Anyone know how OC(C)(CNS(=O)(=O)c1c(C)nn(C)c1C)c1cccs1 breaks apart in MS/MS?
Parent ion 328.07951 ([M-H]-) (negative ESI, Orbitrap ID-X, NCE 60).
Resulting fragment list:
173.03796;999, 82.99541;892 <C4H3S->, 109.07641;284, 188.04886;223, 64.96963;104 <HO2S->, 63.96181;89 <O2S->, 174.03332;46, 153.06601;32
